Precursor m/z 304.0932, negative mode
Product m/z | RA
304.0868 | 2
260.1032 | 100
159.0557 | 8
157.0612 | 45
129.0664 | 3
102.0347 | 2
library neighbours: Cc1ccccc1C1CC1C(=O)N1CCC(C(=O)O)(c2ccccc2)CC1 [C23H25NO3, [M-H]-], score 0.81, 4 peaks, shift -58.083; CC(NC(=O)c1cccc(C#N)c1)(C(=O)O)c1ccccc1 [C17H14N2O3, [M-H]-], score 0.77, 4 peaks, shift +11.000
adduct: [M-H]-
formula: C14H15N3O5
groups: carboxylic acid, amide, methoxy, benzene ring
smiles: COCCNC(=O)Cn1nc(C(=O)O)c2ccccc2c1=O
instrument: Orbitrap ID-X
collision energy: NCE 15
